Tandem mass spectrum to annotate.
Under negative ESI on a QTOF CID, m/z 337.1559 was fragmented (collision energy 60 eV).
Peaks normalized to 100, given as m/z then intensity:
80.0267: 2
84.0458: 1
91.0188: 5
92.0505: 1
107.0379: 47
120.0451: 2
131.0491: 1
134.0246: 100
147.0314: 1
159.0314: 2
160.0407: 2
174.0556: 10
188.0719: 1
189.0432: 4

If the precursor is [M-H]-, then M = 337.1559 + 1.0073 = 338.1632 Da.
45 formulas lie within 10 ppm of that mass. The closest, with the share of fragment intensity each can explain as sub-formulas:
C20H22N2O3 +0.4 ppm, 100%
C13H22N8OS -1.6 ppm, 100%
C17H23FN2O4 -3.0 ppm, 100%
Coverage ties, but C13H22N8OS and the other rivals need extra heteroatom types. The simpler C20H22N2O3 is right (+0.4 ppm; RDBE 11).
Here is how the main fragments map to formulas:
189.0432 C10H7NO3-, loss of C10H14N
174.0556 C10H8NO2-, loss of C10H13NO
134.0246 C7H4NO2-, loss of C13H17NO
107.0379 C6H5NO-, loss of C14H16NO2
91.0188 C6H3O-, loss of C14H18N2O2
Best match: CNC(=O)C1(C(=O)Nc2cccc(OCc3cccc(C)c3)c2)CC1 [C20H22N2O3]
